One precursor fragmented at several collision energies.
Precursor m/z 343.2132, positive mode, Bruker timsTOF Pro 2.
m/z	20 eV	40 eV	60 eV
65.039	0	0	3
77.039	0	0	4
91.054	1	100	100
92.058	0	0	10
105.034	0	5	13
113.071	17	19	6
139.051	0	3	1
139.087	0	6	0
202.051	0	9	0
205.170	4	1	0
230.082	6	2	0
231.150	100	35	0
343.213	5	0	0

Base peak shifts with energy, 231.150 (C14H19N2O+) first, then 91.054 (C7H7+) at the top of the ramp.
{"adduct": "[M+H]+", "fragments": "231.150 C14H19N2O+, 113.071 C5H9N2O+, 91.054 C7H7+", "formula": "C19H26N4O2", "smiles": "Cc1nc(NC(=O)NCC2CCN(Cc3ccccc3)CC2)oc1C"}
